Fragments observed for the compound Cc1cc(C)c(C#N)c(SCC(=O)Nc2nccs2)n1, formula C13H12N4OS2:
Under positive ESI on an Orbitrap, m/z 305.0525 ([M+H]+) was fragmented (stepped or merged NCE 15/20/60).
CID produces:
101.0167 6 C3H5N2S+
104.0496 2 C7H6N+
131.0605 4 C8H7N2+
133.0762 5 C8H9N2+
149.0711 8
150.0374 3 C8H8NS+
177.0483 64 C9H9N2S+
205.0431 100 C10H9N2OS+
